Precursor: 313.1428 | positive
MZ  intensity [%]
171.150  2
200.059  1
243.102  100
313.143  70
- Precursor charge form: [M+H]+
- Neutral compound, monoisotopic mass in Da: 312.1353
- Chemical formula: C14H21ClN4O2
- What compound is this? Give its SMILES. C(=O)(C(C)C)N1CCCN(C(=O)Cn2cc(Cl)cn2)CC1
- MS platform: Bruker timsTOF Pro 2
- CE: 20 eV
- CCS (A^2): 164.8
